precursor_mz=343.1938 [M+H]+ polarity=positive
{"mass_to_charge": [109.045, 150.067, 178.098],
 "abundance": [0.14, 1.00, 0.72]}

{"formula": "C19H23FN4O", "fragments": "178.098 C9H12N3O+; 150.067 C7H8N3O+; 109.045 C7H6F+", "diagnostic_ions": "109.045 = fluorobenzyl", "rdbe": "10", "smiles": "Cn1nc(C2CCC2)cc1NC(=O)N(Cc1ccccc1F)C1CC1", "instrument": "Bruker timsTOF Pro 2", "collision_energy": "40 eV", "ccs": "187.5"}
